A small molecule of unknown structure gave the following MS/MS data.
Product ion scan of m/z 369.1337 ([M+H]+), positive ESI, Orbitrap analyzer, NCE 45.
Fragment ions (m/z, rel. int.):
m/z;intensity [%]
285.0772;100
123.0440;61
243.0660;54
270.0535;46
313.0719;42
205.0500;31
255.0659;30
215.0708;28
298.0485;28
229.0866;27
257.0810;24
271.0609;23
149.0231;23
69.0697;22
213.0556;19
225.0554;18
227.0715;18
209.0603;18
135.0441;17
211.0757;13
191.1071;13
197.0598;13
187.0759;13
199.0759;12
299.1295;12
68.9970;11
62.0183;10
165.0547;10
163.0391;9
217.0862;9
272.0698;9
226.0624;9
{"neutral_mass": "368.1260", "precursor_ion": "C21H21O6+", "formula": "C21H20O6", "rdbe": "12", "class": "Hydroxyisoflavonoids", "np_class": "Shikimates and Phenylpropanoids / Coumarins / Simple coumarins", "smiles": "COc1c(CC=C(C)C)c(O)cc2oc(=O)c(-c3ccc(O)cc3O)cc12", "name": "Glycycoumarin"}
